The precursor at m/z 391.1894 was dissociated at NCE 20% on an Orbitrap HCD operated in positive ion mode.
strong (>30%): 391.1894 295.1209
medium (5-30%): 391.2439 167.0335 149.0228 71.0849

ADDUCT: [M+H]+
FORMULA: C20H27ClN4O2
SMILES: Cc1cc(C)n(CCN2CCCN(C(=O)COc3ccc(Cl)cc3)CC2)n1
